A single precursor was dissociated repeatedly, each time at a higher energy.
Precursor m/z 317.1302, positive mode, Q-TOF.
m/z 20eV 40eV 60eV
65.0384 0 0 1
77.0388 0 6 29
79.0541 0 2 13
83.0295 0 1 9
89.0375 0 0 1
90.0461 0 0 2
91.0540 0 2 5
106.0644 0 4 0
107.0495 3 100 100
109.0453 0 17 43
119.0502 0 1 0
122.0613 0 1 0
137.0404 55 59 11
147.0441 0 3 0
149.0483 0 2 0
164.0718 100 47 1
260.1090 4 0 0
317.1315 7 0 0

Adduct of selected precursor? [M+H]+. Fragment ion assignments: 137.0404 C8H6FO+, 109.0453 C7H6F+, 107.0495 C7H7O+, 79.0541 C6H7+, 77.0388 C6H5+. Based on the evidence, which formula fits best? C17H17FN2O3. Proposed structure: Cc1cc(C(=O)NCc2cccc(OCC(N)=O)c2)ccc1F.
